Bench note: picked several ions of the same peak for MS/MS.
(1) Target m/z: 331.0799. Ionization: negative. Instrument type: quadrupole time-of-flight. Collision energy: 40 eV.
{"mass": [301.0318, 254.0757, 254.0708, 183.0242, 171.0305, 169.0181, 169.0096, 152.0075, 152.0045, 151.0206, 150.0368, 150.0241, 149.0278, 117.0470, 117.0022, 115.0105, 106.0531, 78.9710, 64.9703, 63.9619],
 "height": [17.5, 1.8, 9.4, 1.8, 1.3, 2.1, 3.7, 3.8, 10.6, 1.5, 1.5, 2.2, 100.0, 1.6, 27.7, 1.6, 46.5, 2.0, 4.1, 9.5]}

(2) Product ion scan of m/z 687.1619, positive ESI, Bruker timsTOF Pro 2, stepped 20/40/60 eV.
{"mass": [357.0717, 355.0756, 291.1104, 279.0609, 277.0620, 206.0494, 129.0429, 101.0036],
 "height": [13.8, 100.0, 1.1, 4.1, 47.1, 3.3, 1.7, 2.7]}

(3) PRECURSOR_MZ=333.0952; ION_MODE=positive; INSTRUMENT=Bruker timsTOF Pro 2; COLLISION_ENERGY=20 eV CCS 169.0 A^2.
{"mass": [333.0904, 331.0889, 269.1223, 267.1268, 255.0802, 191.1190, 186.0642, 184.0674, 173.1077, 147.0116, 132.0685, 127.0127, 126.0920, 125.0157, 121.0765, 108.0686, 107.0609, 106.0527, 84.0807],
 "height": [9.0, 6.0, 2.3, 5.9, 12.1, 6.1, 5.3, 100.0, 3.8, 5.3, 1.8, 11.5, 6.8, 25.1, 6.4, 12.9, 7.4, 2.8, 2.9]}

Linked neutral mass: 332.0872 from 331.0799 as [M-H]-, 332.0863 from 687.1619 as [2M+Na]+, 332.0879 from 333.0952 as [M+H]+
- What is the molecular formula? C13H20N2O4S2
- Fragment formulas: from the [M-H]- precursor, 301.0318 C11H13N2O4S2-; 149.0278 C5H9O3S-; 117.0022 C4H5O2S-; 64.9703 HO2S-; 63.9619 O2S-
- Write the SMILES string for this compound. CS(C)(=O)=Nc1ccccc1NS(=O)(=O)CC1CCCO1
